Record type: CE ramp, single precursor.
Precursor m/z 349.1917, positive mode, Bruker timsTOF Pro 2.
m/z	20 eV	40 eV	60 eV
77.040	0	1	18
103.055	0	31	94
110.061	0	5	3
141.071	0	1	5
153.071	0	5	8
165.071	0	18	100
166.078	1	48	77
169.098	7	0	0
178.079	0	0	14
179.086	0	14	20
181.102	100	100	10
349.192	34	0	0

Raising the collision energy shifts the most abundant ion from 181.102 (C14H13+) to 165.071 (C13H9+).
{"adduct": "[M+H]+", "formula": "C22H24N2O2", "smiles": "Cc1noc(C)c1CCC(=O)NC(C)(c1ccccc1)c1ccccc1"}
